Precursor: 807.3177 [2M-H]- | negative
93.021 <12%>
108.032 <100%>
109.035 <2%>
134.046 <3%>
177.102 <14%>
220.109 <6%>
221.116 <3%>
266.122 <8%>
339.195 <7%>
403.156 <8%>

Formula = C18H24N6O3S
Smiles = CC(C)CC(NS(=O)(=O)c1ccc(C(C)C)cc1)c1nc(-c2nnc[nH]2)no1
Instrument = Bruker timsTOF Pro 2
Collision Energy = 60 eV
Ccs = 266.1
